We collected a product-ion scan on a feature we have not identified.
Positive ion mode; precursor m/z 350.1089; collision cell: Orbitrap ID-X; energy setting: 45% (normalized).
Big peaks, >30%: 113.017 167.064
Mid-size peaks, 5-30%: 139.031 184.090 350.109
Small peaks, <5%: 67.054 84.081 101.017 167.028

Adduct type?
[M+H]+
Which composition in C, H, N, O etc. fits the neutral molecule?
C17H20ClN3OS
Molecular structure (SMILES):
O=C(CCc1cccc(Cl)c1)NCC1CCCN1c1nccs1
